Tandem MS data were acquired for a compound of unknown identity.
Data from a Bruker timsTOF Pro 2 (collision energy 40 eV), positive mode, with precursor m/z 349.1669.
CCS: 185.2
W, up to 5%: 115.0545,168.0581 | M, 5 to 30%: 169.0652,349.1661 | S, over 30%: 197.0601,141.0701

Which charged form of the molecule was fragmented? [M+H]+. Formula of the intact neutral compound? C20H20N4O2. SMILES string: CCc1nnc2n1CCN(C(=O)c1cccc(Oc3ccccc3)c1)C2.
